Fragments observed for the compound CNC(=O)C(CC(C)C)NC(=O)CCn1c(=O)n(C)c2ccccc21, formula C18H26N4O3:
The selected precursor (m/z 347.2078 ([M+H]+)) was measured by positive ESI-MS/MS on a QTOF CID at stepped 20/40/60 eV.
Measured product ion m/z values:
S > 30 % at m/z 161.0719 [C9H9N2O+] / 203.0822 [C11H11N2O2+].
M 5–30 % at m/z 133.0769 [C8H9N2+] / 149.0719 [C8H9N2O+] / 288.1709 [C16H22N3O2+] / 316.1662 [C17H22N3O3+].
Collision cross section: 185.8
